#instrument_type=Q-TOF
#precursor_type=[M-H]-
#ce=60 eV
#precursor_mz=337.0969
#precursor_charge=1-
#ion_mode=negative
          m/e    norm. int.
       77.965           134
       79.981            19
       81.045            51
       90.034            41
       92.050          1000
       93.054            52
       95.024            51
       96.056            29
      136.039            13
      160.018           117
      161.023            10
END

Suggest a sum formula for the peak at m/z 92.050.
C6H6N-
Based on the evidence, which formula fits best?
C14H18N4O4S
RDBE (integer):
8
Which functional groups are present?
carboxylic acid, sulfonamide, pyridine, imidazole
Top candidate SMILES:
CCn1cc(S(=O)(=O)NCCc2cccc(C(=O)O)n2)nc1C
Chemical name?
6-[2-(1-ethyl-2-methyl-1H-imidazole-4-sulfonamido)ethyl]pyridine-2-carboxylic acid
